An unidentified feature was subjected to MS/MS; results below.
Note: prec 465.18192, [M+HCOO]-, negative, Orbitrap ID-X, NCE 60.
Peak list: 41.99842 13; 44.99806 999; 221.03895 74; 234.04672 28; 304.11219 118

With [M+HCOO]- as the ion type, we get M = 465.18192 - 44.9982 = 420.1837.
Of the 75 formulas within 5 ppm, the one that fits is C20H28N4O4S (+1.4 ppm, RDBE 9).
Reading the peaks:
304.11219 C15H18N3O2S-, loss of C6H11NO4
221.03895 C10H9N2O2S-, loss of C11H20N2O4
Cleaved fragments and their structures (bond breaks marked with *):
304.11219 *NC1CCN(C2=NS(=O)(=O)C(c3ccccc3)=C2C)CC1
221.03895 *N(*)C1=NS(=O)(=O)C(c2ccccc2)=C1C
Assigned: 1-(3-METHOXYPROPYL)-3-[1-(4-METHYL-1,1-DIOXIDO-5-PHENYL-3-ISOTHIAZOLYL)-4-PIPERIDINYL]UREA / C20H28N4O4S / COCCCNC(=O)NC1CCN(C2=NS(=O)(=O)C(c3ccccc3)=C2C)CC1
